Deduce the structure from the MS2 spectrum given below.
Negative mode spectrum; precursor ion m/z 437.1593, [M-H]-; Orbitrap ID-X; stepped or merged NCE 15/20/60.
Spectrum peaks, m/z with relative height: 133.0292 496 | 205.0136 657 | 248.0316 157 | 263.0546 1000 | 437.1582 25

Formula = C25H26O7
Class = Lipids and lipid-like molecules > Fatty Acyls > Fatty acid esters
Groups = ester; lactone; phenol; methoxy; benzene ring; prenyl
Smiles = COC(=O)C1(Cc2ccc(O)c(CC=C(C)C)c2)OC(=O)C(OC)=C1c1ccc(O)cc1
Name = 2-O-methylbutyrolactone I
